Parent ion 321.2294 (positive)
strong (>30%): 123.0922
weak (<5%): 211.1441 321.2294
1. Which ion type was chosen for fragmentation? [M+H]+
2. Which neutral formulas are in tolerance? C10H28N10S (+0.7 ppm), C17H28N4O2 (+2.8 ppm), C10H25FN10O (+7.6 ppm); 12 CHNOPSFCl formulas within 10 ppm
3. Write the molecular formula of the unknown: C17H28N4O2
4. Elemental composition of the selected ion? C17H29N4O2+
5. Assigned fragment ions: 123.0922 C7H11N2+
6. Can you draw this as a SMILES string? Cc1nn(C)c(C)c1CN1CC(C)C(C(=O)N2CCOCC2)C1
7. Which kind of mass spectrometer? Bruker timsTOF Pro 2
8. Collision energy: 20 eV
